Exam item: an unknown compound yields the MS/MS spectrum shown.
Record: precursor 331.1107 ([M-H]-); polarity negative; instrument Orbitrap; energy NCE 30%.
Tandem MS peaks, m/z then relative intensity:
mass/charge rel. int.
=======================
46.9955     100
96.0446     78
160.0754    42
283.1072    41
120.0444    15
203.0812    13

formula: C17H20N2O3S
groups: amide; thioether; benzene ring; furan
smiles: c1ccc(C(=O)NC(CCSC)C(=O)NCc2ccco2)cc1
